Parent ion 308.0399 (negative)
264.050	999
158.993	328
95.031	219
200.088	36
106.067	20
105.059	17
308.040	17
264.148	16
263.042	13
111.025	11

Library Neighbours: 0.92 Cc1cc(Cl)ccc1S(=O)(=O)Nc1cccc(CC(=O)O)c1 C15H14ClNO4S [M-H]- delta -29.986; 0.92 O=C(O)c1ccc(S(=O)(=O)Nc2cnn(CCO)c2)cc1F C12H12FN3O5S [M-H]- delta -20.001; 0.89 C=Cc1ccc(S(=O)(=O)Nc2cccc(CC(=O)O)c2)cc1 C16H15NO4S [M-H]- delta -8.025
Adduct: [M-H]-
Candidate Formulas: C14H12FNO4S (+0.2 ppm), C17H9ClFN3 (+0.9 ppm), C7H18ClFN3O3PS (-2.4 ppm), C9H15N3O5S2 (+6.0 ppm), C8H14F3NO6S (-7.2 ppm); 59 CHNOPSFCl formulas within 10 ppm
Formula: C14H12FNO4S
Fragments: 264.050 C13H11FNO2S-; 158.993 C6H4FO2S-; 95.031 C6H4F-
Rdbe: 9
Groups: carboxylic acid; aniline nitrogen; sulfonamide; benzene ring; aryl fluoride
Smiles: O=C(O)Cc1cccc(NS(=O)(=O)c2ccc(F)cc2)c1
Instrument: Bruker timsTOF Pro 2
Collision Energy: stepped 20/40/60 eV
Ccs: 165.6
